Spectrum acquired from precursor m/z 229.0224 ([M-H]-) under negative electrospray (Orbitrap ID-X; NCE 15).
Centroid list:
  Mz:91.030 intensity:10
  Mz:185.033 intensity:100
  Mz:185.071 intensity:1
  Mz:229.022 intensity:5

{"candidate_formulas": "C12H4F2N2O (+2.2 ppm), C9H5F3N2O2 (-2.8 ppm), C5H11ClN2O6 (-3.9 ppm), C10H9F2O2P (-5.0 ppm); 10 CHNOPSFCl formulas within 5 ppm", "formula": "C9H5F3N2O2", "fragments": "185.033 C8H4F3N2-", "smiles": "O=C(O)c1cccn2cc(C(F)(F)F)nc12"}
